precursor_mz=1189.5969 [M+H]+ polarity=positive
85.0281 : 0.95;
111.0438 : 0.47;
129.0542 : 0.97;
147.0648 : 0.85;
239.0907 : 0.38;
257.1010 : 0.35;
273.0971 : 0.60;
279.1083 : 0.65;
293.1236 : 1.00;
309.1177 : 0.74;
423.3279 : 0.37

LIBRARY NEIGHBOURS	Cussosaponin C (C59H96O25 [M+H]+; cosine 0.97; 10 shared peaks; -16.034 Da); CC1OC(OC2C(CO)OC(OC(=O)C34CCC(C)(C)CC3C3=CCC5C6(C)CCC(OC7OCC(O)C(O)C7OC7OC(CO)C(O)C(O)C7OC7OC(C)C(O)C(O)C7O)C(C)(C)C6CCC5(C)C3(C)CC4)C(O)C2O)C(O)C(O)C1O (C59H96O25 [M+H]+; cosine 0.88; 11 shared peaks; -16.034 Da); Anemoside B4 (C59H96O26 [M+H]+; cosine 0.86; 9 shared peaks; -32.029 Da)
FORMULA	C58H92O25
FRAGMENTS	293.1236 C12H21O8+; 129.0542 C6H9O3+; 85.0281 C4H5O2+
RDBE	13
CLASS	Lipids and lipid-like molecules / Prenol lipids
NP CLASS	Terpenoids / Triterpenoids
SMILES	C=C1CCC2(C(=O)OC3OC(COC4OC(CO)C(OC5OC(C)C(O)C(O)C5O)C(O)C4O)C(O)C(O)C3O)CCC3(C)C(=CCC4C5(C)CCC(OC6OCC(O)C(O)C6OC6OC(C)C(O)C(O)C6O)C(C)(C)C5CCC43C)C2C1
NAME	ciwujianoside B
MAIN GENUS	Eleutherococcus
INSTRUMENT	Orbitrap ID-X
COLLISION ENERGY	20% (normalized)
